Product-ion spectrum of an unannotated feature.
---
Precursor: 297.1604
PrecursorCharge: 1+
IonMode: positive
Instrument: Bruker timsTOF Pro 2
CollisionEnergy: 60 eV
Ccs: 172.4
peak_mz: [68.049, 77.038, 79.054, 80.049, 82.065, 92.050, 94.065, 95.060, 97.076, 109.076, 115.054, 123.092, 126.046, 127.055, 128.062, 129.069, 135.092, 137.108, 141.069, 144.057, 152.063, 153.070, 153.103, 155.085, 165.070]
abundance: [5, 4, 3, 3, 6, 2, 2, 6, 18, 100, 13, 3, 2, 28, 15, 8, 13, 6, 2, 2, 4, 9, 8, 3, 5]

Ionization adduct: [M+H]+. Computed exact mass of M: 296.1525. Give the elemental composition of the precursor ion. C18H21N2O2+. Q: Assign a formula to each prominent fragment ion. 127.055 C10H7+, 109.076 C6H9N2+, 97.076 C5H9N2+. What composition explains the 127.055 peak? C10H7+. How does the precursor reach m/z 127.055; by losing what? C8H14N2O2. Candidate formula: C18H20N2O2. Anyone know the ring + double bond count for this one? 10. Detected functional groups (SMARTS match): alcohol, benzene ring, pyrazole. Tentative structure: Cc1cc(C)n(CC(O)COc2ccc3ccccc3c2)n1.
